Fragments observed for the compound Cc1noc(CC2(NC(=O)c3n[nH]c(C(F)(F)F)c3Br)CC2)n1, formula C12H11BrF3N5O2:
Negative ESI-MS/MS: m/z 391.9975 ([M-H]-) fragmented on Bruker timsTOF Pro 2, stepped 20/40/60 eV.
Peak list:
78.920|0.26
117.930|0.25
212.928|1.00
255.934|0.31
391.997|0.83
CCS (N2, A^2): 177.9
